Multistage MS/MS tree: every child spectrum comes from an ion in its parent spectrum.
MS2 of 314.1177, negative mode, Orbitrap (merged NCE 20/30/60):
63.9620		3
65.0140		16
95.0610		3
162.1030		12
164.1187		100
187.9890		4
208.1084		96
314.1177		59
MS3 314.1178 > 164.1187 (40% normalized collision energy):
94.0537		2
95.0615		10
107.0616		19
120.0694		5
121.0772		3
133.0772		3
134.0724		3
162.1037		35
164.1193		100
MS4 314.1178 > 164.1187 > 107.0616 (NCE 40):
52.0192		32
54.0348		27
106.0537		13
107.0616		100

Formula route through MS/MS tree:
C13H20N3O4S- -(C4H6O4S)-> C9H14N3- -(C3H7N)-> C6H7N2-
Q: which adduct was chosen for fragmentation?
[M-H]-
Determine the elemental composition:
C13H21N3O4S
Name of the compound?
4-methyl-2-[1-(propane-1-sulfonyl)piperidin-3-yl]-1H-imidazole-5-carboxylic acid
Top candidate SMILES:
CCCS(=O)(=O)N1CCCC(c2nc(C(=O)O)c(C)[nH]2)C1
